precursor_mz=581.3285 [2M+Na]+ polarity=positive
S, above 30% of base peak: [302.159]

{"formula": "C13H21N5O2", "fragments": "302.159 C13H21N5NaO2+", "instrument": "Bruker timsTOF Pro 2", "collision_energy": "20/40/60 eV combined", "ccs": "233.9"}
